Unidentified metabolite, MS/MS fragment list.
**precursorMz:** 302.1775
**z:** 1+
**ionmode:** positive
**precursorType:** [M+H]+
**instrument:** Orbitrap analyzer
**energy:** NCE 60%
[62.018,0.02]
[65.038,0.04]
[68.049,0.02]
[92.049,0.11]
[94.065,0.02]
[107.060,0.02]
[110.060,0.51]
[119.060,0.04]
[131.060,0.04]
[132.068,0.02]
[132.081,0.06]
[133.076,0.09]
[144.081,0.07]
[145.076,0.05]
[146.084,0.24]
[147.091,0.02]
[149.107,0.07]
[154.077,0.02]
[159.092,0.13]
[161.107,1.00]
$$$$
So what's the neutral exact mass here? 301.1703. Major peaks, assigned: 161.107 C10H13N2+, 159.092 C10H11N2+, 92.049 C6H6N+. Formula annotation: C16H20FN5. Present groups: aniline nitrogen; pyridine; pyrrolidine; pyrimidine; aryl fluoride. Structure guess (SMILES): CCc1ncnc(NCc2cccnc2N2CCCC2)c1F.
